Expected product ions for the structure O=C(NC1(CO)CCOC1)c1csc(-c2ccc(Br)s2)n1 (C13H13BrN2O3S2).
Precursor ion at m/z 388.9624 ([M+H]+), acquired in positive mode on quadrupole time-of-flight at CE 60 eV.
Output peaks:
mass/charge | 273.882 | 271.883 | 245.890 | 245.883 | 199.917 | 191.980 | 164.971
norm. int. | 12 | 9 | 7 | 14 | 100 | 13 | 9
ann | - | C8H3BrNOS2+ | - | - | - | - | C7H3NS2+
CCS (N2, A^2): 178.4
